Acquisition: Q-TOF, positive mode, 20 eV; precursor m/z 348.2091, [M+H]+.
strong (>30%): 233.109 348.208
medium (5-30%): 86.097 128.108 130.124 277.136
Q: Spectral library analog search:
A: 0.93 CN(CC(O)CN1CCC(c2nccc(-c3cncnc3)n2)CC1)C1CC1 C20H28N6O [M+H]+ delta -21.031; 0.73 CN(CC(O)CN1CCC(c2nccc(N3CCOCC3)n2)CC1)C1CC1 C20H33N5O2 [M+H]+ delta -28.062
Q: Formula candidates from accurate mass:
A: C19H26FN3O2 (+2.6 ppm), C14H24F3N7 (-7.8 ppm), C16H27F6N (-8.5 ppm), C17H34NO2PS (-8.5 ppm); 28 CHNOPSFCl formulas within 10 ppm
Q: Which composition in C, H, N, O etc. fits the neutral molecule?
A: C19H26FN3O2
Q: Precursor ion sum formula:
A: C19H27FN3O2+
Q: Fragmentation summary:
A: 277.136 C15H18FN2O2+; 233.109 C13H14FN2O+; 86.097 C5H12N+
Q: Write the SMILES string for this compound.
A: C1(N(C)CC(O)CN2CCC(c3noc4cc(F)ccc34)CC2)CC1
